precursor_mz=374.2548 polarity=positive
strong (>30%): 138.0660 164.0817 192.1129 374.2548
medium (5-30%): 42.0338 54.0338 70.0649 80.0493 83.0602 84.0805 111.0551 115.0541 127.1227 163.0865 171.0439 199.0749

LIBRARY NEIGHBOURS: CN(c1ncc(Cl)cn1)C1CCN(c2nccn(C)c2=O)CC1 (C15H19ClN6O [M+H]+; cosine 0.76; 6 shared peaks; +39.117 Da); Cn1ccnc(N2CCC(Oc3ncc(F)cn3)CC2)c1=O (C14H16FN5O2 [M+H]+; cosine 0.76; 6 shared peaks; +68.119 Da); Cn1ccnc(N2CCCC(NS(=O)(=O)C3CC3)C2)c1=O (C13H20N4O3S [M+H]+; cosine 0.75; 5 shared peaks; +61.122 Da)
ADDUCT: [M+H]+
NEUTRAL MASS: 373.2478
FORMULA: C20H31N5O2
PRECURSOR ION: C20H32N5O2+
DIAGNOSTIC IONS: 84.0805 = tetrahydropyridinium (piperidine type)
GROUPS: tertiary amine; piperidine; piperazine; alkyne
SMILES: C(C#CCOC1CCN(c2nccn(C)c2=O)CC1)N1CCN(CC)CC1
INSTRUMENT: Orbitrap ID-X, MSn scans merged into one pseudo-MS2
COLLISION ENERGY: NCE 20/40/45/60 merged
